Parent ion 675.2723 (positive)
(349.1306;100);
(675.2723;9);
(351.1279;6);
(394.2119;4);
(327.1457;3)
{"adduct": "[2M+Na]+", "formula": "C14H22N4O3S", "fragments": "349.1306 C14H22N4NaO3S+", "instrument": "Bruker timsTOF Pro 2", "collision_energy": "20 eV", "ccs": "250.8"}
